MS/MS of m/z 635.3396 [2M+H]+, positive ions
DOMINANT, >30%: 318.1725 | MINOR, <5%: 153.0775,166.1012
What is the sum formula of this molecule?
C16H20FN5O
Structure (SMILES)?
CC(NC(=O)N1CCC(c2cccc(F)c2)C1)c1nncn1C
Instrument:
Bruker timsTOF Pro 2
Which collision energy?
20 eV
Collision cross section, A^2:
236.8
